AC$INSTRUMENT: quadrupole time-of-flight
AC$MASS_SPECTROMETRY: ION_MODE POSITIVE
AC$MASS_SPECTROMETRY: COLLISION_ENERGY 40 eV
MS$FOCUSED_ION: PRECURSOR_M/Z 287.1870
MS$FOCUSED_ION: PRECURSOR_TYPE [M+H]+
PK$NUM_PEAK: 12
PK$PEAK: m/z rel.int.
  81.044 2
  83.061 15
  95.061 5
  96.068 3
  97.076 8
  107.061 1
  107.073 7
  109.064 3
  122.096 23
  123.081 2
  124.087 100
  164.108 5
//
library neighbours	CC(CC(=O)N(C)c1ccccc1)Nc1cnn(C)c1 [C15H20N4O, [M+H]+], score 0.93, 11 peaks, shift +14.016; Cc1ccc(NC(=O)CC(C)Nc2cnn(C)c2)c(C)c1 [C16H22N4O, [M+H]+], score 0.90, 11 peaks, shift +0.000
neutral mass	286.1794
candidate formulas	C8H24ClFN8 (+0.3 ppm), C16H22N4O (+1.3 ppm), C10H24F2N4O3 (-6.7 ppm); 10 CHNOPSFCl formulas within 10 ppm
formula	C16H22N4O
fragments	164.108 C10H14NO+; 124.087 C6H10N3+; 122.096 C8H12N+; 107.073 C7H9N+; 83.061 C4H7N2+
rdbe	8
smiles	Cc1cccc(NC(=O)CC(C)Nc2cnn(C)c2)c1C
name	N-(2,3-dimethylphenyl)-3-[(1-methyl-1H-pyrazol-4-yl)amino]butanamide
